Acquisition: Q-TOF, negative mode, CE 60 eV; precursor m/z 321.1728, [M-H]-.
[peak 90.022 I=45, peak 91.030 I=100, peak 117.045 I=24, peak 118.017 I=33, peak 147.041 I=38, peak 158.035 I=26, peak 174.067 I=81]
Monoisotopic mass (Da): 322.1794. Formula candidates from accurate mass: C19H22N4O (+2.2 ppm), C11H26N6O3S (+4.2 ppm), C15H28ClFN2O2 (-7.0 ppm); 25 CHNOPSFCl formulas within 10 ppm. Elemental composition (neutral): C19H22N4O. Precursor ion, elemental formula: C19H21N4O-. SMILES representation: N#Cc1c[nH]c(C(=O)NCC2CCN(CCc3ccccc3)C2)c1.
